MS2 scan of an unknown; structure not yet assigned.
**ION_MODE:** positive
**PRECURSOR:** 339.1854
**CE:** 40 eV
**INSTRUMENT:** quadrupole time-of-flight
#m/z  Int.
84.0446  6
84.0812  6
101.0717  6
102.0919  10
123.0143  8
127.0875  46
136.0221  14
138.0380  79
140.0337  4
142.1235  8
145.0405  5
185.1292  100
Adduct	[M+H]+
Formula	C16H26N4O2S
Smiles	C1CN(C(C)CNC(=O)NC(c2nccs2)C2CC2)C(C)CO1
